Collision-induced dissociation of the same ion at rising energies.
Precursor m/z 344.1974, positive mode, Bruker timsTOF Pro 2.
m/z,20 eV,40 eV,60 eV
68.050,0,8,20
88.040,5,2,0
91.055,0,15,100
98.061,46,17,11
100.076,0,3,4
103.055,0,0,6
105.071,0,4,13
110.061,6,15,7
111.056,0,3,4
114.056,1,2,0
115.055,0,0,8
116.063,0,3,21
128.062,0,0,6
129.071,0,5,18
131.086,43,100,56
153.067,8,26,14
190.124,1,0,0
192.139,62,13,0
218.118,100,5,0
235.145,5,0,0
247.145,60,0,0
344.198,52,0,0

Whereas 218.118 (C13H16NO2+) is the most intense fragment under gentle conditions, 91.055 (C7H7+) prevails under harsh ones.
Ionized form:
[M+H]+
Which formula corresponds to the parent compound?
C19H25N3O3
Known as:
N-[(3,5-dimethyl-1,2-oxazol-4-yl)methyl]-2-(2-phenylethyl)morpholine-4-carboxamide
What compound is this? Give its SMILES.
o1nc(C)c(CNC(=O)N2CCOC(CCc3ccccc3)C2)c1C
